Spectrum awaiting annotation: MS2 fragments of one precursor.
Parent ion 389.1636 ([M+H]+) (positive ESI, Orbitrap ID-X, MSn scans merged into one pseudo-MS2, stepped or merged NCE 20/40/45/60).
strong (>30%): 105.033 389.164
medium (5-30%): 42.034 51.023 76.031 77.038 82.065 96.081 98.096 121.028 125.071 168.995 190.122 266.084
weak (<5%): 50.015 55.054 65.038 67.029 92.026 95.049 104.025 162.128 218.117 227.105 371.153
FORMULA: C19H24N4O3S
SMILES: C1CCCCCN1S(=O)(=O)c1cccc(C(=O)Nc2nc(C)cc(C)n2)c1
